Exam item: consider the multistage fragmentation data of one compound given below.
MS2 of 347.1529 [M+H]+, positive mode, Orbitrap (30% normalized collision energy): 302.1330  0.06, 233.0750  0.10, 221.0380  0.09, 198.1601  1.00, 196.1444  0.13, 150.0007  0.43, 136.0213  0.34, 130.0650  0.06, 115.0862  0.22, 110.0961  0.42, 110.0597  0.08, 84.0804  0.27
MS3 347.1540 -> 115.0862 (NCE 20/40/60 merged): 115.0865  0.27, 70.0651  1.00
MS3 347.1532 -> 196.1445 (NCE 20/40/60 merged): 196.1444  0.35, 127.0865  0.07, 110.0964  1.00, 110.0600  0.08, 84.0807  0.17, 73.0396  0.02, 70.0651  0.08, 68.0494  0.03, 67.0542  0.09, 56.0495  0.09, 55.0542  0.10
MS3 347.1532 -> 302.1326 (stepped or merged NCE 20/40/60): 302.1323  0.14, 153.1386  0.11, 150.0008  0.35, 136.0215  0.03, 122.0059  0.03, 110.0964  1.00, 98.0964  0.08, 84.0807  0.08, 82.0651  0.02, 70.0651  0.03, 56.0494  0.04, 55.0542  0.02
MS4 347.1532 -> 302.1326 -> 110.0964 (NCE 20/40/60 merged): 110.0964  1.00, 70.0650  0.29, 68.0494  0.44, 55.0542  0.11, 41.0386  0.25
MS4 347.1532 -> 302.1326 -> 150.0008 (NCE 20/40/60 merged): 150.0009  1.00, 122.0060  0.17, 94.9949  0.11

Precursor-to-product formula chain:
C17H23N4O2S+ -(C12H12N2OS)-> C5H11N2O+
C17H23N4O2S+ -(C7H5NOS)-> C10H18N3O+
C17H23N4O2S+ -(CH3NO)-> C16H20N3OS+ -(C9H8N2OS)-> C7H12N+
C17H23N4O2S+ -(CH3NO)-> C16H20N3OS+ -(C9H16N2)-> C7H4NOS+
Question: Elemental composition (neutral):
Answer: C17H22N4O2S
Question: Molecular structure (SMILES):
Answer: C1CCN(C2CCN(C(=O)c3cc4ccsc4[nH]3)CC2)C1C(N)=O
Question: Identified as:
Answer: 1-(1-{6H-thieno[2,3-b]pyrrole-5-carbonyl}piperidin-4-yl)pyrrolidine-2-carboxamide
